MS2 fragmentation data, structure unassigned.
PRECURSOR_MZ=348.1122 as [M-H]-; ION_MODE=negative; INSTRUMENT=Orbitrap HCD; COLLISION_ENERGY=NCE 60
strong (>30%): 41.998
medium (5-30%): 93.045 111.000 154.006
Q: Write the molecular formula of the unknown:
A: C17H20ClN3O3
Q: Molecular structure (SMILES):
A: COCCn1cc(C2OCCC2NC(=O)c2ccc(Cl)cc2)cn1
